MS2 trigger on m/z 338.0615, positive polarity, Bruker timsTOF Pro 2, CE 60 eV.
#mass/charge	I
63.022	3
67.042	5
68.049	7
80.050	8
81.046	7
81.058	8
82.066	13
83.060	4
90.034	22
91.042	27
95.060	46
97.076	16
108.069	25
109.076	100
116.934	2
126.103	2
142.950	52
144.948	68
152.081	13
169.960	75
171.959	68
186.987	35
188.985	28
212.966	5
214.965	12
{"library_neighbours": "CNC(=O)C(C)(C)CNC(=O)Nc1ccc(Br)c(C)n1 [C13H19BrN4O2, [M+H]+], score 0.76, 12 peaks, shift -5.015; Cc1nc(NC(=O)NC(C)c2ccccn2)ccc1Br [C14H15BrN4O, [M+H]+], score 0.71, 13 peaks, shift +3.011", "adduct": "[M+H]+", "formula": "C13H16BrN5O", "fragments": "186.987 C6H8BrN2+, 169.960 C6H5BrN+, 109.076 C6H9N2+, 108.069 C6H8N2+, 97.076 C5H9N2+, 95.060 C5H7N2+, 91.042 C6H5N+, 90.034 C6H4N+", "rdbe": "8", "smiles": "Cc1nc(NC(=O)NCCc2ccnn2C)ccc1Br"}
